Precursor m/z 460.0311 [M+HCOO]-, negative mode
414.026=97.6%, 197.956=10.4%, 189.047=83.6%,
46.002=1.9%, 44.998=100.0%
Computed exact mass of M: 415.0332
Formula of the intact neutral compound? C19H15BrFN3O2
Formula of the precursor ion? C20H16BrFN3O4-
What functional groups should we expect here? amide, benzene ring, aryl fluoride, aryl bromide
Inferred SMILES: O=C(NCCn1nc(-c2ccc(F)cc2)ccc1=O)c1cccc(Br)c1
MS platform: Orbitrap ID-X
Which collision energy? NCE 15%
